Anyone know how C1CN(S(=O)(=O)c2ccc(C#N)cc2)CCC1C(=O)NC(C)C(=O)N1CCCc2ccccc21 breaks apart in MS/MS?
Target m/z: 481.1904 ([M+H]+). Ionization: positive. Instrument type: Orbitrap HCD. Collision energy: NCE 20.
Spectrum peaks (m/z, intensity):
134.096:100 277.064:7 320.106:17 348.101:5
